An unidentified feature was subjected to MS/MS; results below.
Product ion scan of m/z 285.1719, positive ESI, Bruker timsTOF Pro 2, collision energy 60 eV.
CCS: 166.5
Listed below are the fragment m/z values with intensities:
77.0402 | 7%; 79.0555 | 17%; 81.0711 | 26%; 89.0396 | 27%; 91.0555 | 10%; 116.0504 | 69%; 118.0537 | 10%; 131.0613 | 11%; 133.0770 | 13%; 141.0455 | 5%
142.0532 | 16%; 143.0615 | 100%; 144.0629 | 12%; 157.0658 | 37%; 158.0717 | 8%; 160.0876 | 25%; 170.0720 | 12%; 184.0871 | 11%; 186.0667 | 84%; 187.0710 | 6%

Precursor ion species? [M+H]+. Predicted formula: C16H20N4O. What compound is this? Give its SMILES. Cc1cccc2ncnc(NC3CCCCC3C(N)=O)c12.
